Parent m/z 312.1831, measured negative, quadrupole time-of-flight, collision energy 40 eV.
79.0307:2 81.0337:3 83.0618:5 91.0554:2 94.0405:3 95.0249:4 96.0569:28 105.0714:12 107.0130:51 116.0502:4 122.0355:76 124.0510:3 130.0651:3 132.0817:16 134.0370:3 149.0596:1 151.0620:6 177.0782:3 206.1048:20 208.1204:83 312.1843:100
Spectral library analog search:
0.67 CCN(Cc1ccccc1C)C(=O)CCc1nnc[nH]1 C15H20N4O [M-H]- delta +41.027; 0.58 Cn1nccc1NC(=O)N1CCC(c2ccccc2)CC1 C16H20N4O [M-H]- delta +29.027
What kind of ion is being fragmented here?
[M-H]-
Determine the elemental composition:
C17H23N5O
Structure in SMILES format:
Cc1ccccc1CN1CCN(C(=O)Nc2ccnn2C)CC1
